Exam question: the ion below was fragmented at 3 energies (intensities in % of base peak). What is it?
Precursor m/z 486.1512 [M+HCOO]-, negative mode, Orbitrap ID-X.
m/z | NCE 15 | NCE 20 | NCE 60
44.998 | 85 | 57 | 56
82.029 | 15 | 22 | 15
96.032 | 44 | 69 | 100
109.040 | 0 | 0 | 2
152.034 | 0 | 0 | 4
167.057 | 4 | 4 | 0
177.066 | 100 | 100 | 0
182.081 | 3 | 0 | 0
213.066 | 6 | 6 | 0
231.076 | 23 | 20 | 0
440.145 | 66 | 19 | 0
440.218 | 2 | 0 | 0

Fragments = 440.145 C22H22N3O7-; 231.076 C12H11N2O3-; 82.029 C4H4NO-
Formula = C22H23N3O7
Smiles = COc1cc(NC(=O)C2C3C=CC4(CN(c5cc(C)on5)C(=O)C24)O3)cc(OC)c1OC
